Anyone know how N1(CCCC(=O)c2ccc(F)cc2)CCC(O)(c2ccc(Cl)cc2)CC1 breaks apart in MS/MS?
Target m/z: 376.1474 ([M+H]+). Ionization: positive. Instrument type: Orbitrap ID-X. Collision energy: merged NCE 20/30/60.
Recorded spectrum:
below 5%: 113.0395
5-30%: 376.1471 [C21H24ClFNO2+], 358.1365 [C21H22ClFNO+]
above 30% of base peak: 123.0239 [C7H4FO+], 165.0709 [C10H10FO+]
